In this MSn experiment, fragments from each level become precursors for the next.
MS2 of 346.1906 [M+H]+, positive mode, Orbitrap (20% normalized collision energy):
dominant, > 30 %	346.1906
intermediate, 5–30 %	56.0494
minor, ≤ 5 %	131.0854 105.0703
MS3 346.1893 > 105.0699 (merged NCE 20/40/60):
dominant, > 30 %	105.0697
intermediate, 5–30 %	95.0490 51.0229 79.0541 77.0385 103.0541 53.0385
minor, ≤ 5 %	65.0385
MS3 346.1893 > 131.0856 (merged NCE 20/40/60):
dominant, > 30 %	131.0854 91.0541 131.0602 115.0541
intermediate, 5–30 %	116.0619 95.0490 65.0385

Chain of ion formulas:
C22H24N3O+ -(C14H15N3O)-> C8H9+
Give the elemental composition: C22H23N3O. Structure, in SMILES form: c1cc(C)cc(CC(=O)N2CC(n3c(C4CC4)nc4ccccc43)C2)c1.
